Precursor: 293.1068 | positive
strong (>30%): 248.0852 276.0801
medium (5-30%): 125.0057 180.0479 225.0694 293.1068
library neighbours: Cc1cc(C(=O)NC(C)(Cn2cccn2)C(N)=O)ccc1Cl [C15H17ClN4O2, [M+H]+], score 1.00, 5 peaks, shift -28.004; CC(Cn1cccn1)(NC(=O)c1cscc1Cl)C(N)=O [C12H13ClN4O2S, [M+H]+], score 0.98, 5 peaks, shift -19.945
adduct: [M+H]+
formula: C13H16N4O2S
smiles: N(C(=O)c1cc(C)cs1)C(C)(Cn1cccn1)C(N)=O
instrument: Orbitrap ID-X
collision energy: 15% (normalized)
